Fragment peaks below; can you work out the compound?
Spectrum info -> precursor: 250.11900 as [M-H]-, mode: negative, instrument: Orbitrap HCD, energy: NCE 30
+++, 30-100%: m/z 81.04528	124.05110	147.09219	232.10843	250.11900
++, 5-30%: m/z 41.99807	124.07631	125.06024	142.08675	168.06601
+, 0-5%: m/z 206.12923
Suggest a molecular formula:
C12H17N3O3
SMILES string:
Cc1cc(C(=O)NC2CCC(C(=O)O)CC2)n[nH]1
